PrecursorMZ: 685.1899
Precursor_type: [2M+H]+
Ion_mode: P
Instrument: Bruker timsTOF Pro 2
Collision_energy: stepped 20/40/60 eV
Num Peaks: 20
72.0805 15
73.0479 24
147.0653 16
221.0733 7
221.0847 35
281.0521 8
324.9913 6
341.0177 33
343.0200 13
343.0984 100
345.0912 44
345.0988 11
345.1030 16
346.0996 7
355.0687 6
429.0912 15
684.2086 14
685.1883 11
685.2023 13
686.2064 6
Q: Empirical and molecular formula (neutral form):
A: C16H20Cl2N2O2
Q: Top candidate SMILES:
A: Cc1c(Cl)cc(NC(=O)C2CCC(=O)N(C(C)C)C2)cc1Cl
